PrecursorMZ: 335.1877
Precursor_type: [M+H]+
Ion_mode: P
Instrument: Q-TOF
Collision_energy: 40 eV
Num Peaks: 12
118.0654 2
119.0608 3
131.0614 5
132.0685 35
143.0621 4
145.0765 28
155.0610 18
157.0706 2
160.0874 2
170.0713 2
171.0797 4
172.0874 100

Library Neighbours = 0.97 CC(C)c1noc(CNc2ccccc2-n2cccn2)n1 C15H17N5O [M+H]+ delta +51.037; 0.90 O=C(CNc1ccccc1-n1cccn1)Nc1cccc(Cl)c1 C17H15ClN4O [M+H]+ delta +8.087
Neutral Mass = 334.1794
Formula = C20H22N4O
Fragments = 172.0874 C10H10N3+; 145.0765 C9H9N2+; 132.0685 C8H8N2+
Groups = amide; aniline nitrogen; benzene ring; pyrazole
Smiles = Cc1cc(C)c(NC(=O)CNc2ccccc2-n2cccn2)c(C)c1
Name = 2-{[2-(1H-pyrazol-1-yl)phenyl]amino}-N-(2,4,6-trimethylphenyl)acetamide
